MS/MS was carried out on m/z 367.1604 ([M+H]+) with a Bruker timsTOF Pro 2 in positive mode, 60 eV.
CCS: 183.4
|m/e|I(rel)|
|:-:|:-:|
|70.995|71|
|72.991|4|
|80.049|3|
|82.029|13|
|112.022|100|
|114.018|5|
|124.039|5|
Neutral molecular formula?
C17H23FN4O2S
Fragmentation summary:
124.039 C6H6NO2+, 112.022 C5H6NS+, 82.029 C4H4NO+
Loss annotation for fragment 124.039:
C11H18FN3S
SMILES:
Cc1nc(CN2CC(F)CC2CN(C)C(=O)c2c(C)noc2C)cs1
